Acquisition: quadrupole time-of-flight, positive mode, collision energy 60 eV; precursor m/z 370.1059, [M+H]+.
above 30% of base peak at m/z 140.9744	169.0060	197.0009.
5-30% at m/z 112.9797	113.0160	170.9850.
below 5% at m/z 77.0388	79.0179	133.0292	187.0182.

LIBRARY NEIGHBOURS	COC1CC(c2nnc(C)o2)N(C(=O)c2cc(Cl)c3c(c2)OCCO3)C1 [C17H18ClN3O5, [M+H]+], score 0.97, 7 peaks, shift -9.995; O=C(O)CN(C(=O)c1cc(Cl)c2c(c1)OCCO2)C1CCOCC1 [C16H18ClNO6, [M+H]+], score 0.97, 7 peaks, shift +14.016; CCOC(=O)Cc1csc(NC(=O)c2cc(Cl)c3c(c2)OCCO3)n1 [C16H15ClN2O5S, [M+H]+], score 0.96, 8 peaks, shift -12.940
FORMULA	C17H20ClNO6
NAME	3-[1-(8-chloro-2,3-dihydro-1,4-benzodioxin-6-yl)-N-(oxan-4-yl)formamido]propanoic acid
SMILES	O=C(O)CCN(C(=O)c1cc(Cl)c2c(c1)OCCO2)C1CCOCC1
